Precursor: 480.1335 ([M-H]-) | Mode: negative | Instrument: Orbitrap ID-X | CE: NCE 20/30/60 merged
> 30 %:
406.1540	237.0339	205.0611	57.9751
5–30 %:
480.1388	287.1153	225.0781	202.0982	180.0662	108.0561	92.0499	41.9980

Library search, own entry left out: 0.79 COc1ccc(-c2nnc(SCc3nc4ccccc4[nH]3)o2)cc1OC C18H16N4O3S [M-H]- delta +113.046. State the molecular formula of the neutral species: C23H23N5O5S. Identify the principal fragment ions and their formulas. 108.0561 C5H6N3-; 57.9751 CNS-; 41.9980 CNO-. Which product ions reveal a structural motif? 41.9980 = cyanate. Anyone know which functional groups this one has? amide; methoxy; thioether; benzene ring; pyrazole. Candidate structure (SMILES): COc1ccc(-c2nnc(SCC(=O)Nc3c(C)n(C)n(-c4ccccc4)c3=O)o2)cc1OC.
